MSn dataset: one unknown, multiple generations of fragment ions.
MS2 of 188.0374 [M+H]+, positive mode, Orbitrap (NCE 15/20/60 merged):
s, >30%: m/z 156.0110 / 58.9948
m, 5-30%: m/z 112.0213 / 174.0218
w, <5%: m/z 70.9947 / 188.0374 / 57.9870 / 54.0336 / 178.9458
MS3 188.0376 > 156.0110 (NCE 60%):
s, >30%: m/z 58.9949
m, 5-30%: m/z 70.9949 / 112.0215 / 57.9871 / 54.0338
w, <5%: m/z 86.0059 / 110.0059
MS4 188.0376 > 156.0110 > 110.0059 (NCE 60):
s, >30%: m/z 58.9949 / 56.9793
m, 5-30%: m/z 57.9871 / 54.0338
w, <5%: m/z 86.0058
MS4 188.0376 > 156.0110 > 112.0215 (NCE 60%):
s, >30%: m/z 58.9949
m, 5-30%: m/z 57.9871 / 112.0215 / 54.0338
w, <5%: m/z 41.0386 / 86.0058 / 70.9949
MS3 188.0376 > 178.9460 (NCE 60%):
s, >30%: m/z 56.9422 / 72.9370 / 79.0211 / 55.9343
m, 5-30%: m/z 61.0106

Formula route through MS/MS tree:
C7H10NO3S+ -(CH4O)-> C6H6NO2S+ -(CH2O2)-> C5H4NS+
C7H10NO3S+ -(CH4O)-> C6H6NO2S+ -(CO2)-> C5H6NS+
Formula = C7H9NO3S
Smiles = COC(C)c1ncc(C(=O)O)s1
Name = 2-(1-methoxyethyl)-1,3-thiazole-5-carboxylic acid
